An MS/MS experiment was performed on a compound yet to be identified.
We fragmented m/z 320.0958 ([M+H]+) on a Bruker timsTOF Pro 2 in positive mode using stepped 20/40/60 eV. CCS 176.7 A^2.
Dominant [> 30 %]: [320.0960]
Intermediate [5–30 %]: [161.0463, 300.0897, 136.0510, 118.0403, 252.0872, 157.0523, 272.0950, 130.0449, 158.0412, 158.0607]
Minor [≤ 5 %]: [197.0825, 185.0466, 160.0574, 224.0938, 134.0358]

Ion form [M+H]+; neutral M computed as 320.0958 - 1.0073 = 319.0885.
59 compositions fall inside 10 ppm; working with C14H11F2N5O2 (+1.4 ppm; RDBE 11).
Going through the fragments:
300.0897 C14H11FN5O2+, loss of hydrogen fluoride (FH)
252.0872 C13H10N5O+, loss of CH2F2O
161.0463 C7H5N4O+, loss of C7H7F2NO
160.0574 C7H8F2NO+, loss of C7H4N4O
158.0412 C7H6F2NO+, loss of C7H6N4O
130.0449 C6H6F2N+, loss of C8H6N4O2
118.0403 C6H4N3+, loss of C8H8F2N2O2
The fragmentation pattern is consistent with O=C(Nc1ccn2nccc2n1)c1oc(C2CC2)nc1C(F)F, formula C14H11F2N5O2.
